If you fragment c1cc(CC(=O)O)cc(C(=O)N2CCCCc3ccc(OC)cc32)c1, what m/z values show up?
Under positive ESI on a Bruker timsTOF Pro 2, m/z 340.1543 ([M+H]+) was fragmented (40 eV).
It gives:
TALL: 163.040 [C9H7O3+] 135.081 [C9H11O+]
MEDIUM: 135.045 [C8H7O2+] 79.055 [C6H7+]
SHORT: 119.050 [C8H7O+] 89.039 [C7H5+] 77.039 [C6H5+] 107.050 [C7H7O+] 91.055 [C7H7+] 161.097 [C11H13O+]
